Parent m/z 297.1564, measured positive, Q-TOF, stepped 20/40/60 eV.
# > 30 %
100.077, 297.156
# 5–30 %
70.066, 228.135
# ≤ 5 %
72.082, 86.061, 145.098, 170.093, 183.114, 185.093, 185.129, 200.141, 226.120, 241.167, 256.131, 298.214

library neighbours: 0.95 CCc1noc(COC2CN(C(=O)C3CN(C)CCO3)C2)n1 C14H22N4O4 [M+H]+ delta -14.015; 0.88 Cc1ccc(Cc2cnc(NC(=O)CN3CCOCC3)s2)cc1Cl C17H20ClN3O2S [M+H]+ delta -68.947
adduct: [M+H]+
neutral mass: 296.1485
candidate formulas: C13H26ClFN2S (+0.7 ppm), C13H20N4O4 (+2.3 ppm), C13H28O3S2 (+3.8 ppm), C12H25ClN2O4 (-3.9 ppm); 22 CHNOPSFCl formulas within 10 ppm
formula: C13H20N4O4
smiles: Cc1noc(COC2CN(C(=O)C3CN(C)CCO3)C2)n1
name: 4-methyl-2-{3-[(3-methyl-1,2,4-oxadiazol-5-yl)methoxy]azetidine-1-carbonyl}morpholine
